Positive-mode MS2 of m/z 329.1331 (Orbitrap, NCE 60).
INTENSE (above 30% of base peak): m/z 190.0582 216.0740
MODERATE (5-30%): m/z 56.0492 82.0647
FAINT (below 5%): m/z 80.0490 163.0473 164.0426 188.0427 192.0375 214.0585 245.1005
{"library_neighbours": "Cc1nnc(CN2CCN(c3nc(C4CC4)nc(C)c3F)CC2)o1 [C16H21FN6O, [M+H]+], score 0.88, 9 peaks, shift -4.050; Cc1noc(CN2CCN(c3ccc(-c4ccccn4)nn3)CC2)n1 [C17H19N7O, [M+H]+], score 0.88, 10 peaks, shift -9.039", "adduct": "[M+H]+", "neutral_mass": "328.1259", "formula": "C13H15F3N6O", "fragments": "216.0740 C9H9F3N3+, 190.0582 C7H7F3N3+, 82.0647 C5H8N+", "smiles": "Cc1nnc(CN2CCN(c3ccc(C(F)(F)F)nn3)CC2)o1"}
